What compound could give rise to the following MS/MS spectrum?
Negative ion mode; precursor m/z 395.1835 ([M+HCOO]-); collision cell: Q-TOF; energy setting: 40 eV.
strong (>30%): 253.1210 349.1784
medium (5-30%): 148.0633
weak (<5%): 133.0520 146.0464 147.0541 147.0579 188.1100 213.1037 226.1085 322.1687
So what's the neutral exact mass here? 350.1855. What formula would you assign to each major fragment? 349.1784 C19H21N6O-; 322.1687 C18H20N5O-; 253.1210 C13H13N6-; 226.1085 C12H12N5-; 148.0633 C6H6N5-; 146.0464 C6H4N5-. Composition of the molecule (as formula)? C19H22N6O. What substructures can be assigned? amide; aniline nitrogen; benzene ring; pyrazole; pyrimidine. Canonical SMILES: Cn1cc2c(NCc3cccc(NC(=O)C4CCCC4)c3)ncnc2n1. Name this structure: N-{3-[({2-methyl-2H-pyrazolo[3,4-d]pyrimidin-4-yl}amino)methyl]phenyl}cyclopentanecarboxamide.
